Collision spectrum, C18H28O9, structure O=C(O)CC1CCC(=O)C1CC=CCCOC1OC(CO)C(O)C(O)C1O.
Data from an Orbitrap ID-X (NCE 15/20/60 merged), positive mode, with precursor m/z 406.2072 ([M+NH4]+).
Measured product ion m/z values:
mz[227.128]=100
mz[209.118]=27
mz[85.065]=11
mz[131.085]=11
mz[191.107]=10
mz[149.096]=9
mz[107.085]=5
mz[85.028]=5
mz[145.101]=4
mz[93.070]=4
mz[79.054]=4
mz[67.054]=4
